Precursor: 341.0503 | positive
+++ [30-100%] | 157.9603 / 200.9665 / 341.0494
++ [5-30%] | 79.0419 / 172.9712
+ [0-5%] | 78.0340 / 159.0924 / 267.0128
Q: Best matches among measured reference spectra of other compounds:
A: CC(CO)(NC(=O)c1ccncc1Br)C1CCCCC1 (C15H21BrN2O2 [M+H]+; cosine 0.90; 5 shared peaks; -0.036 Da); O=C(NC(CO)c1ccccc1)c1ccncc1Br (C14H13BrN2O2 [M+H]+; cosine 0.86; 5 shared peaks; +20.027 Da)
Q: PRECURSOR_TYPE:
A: [M+H]+
Q: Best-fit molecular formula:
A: C14H17BrN2O3
Q: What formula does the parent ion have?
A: C14H18BrN2O3+
Q: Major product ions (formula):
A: 200.9665 C6H6BrN2O+, 157.9603 C5H5BrN+, 79.0419 C5H5N+
Q: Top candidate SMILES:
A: O(C)C(=O)CC1(NC(=O)c2ccncc2Br)CCCC1
Q: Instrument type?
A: Bruker timsTOF Pro 2
Q: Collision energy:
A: 20/40/60 eV combined
Q: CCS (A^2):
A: 172.5
